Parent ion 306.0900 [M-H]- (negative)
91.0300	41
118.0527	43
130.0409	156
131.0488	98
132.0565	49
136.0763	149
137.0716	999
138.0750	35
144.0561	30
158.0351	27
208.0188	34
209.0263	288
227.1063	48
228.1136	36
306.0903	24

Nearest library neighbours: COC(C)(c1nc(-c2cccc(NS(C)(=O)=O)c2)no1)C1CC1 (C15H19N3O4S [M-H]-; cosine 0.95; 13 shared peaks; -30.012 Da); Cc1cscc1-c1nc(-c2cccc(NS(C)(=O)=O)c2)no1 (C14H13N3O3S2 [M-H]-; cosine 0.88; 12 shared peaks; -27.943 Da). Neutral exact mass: 307.0991. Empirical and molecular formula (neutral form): C14H17N3O3S. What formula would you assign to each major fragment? 227.1063 C13H13N3O-; 137.0716 C7H9N2O-; 132.0565 C7H6N3-; 130.0409 C7H4N3-; 91.0300 C5H3N2-. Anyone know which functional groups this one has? aniline nitrogen; sulfonamide; benzene ring. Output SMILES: CC(c1nc(-c2cccc(NS(C)(=O)=O)c2)no1)C1CC1. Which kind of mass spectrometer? Bruker timsTOF Pro 2. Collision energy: 40 eV. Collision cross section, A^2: 181.2.
